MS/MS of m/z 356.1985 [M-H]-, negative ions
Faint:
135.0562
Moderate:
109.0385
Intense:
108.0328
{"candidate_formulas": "C15H30F3N3OS (-1.1 ppm), C20H27N3O3 (+1.5 ppm), C16H31F3NO2P (+3.7 ppm), C16H33ClFNO4 (-6.8 ppm); 41 CHNOPSFCl formulas within 10 ppm", "formula": "C20H27N3O3", "precursor_ion": "C20H26N3O3-", "smiles": "COCCn1cc(NC(=O)NC(CC(C)C)c2ccccc2)ccc1=O", "name": "3-[1-(2-methoxyethyl)-6-oxo-1,6-dihydropyridin-3-yl]-1-(3-methyl-1-phenylbutyl)urea", "instrument": "Bruker timsTOF Pro 2", "collision_energy": "60 eV", "ccs": "199.6"}
